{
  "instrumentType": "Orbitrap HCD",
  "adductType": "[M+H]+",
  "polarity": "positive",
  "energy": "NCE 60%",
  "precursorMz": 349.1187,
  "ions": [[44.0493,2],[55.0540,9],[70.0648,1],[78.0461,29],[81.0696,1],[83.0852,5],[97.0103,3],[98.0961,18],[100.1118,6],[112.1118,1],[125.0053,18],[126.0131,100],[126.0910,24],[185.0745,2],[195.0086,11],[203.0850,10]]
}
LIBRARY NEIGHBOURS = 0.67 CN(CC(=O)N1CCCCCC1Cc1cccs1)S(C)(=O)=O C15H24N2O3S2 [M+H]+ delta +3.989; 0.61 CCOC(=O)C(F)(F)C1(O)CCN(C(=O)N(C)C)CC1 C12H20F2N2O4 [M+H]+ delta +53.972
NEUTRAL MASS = 348.1119
CANDIDATE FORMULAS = C15H19F3N2O2S (-1.5 ppm), C8H16F4N8OS (+3.0 ppm), C18H21O5P (-3.6 ppm); 47 CHNOPSFCl formulas within 5 ppm
FORMULA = C15H19F3N2O2S
FRAGMENTS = 203.0850 C8H15N2O2S+; 126.0910 C7H12NO+; 125.0053 C6H5OS+; 100.1118 C6H14N+; 98.0961 C6H12N+; 83.0852 C6H11+; 78.0461 C6H6+; 55.0540 C4H7+
RDBE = 6
GROUPS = amide; benzene ring; trifluoromethyl
SMILES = O=C(CN=S(=O)(c1ccccc1)C(F)(F)F)N1CCCCCC1
